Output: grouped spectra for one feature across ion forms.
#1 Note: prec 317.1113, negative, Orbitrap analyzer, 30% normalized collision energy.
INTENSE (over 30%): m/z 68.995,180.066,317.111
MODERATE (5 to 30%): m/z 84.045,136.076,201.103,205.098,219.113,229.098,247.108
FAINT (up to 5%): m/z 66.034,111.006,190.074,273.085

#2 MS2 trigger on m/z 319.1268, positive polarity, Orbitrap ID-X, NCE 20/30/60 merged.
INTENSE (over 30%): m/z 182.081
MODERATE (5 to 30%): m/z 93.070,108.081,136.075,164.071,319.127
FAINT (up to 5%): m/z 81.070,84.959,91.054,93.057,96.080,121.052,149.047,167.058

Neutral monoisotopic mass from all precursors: 318.1186 from 317.1113 as [M-H]-; 318.1195 from 319.1268 as [M+H]+.
1. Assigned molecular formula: C14H17F3N2O3
2. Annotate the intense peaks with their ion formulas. from the [M-H]- precursor, 247.108 C13H15N2O3-, 229.098 C13H13N2O2-, 219.113 C12H15N2O2-, 136.076 C8H10NO-, 68.995 CF3-
3. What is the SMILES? CC(C)c1ccc(C(=O)N2CCOC(C(F)(F)F)C2)c(=O)[nH]1
